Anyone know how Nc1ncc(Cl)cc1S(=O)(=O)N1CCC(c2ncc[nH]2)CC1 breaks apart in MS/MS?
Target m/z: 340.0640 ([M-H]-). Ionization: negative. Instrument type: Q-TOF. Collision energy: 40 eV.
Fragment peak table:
106.052: 0.03 <C6H6N2->, 121.077: 0.18 <C7H9N2->, 127.006: 1.00 <C5H4ClN2->, 150.103: 0.07 <C8H12N3->, 190.968: 0.44 <C5H4ClN2O2S->,
205.979: 0.32 <C5H5ClN3O2S->, 304.086: 0.03 <C13H14N5O2S->
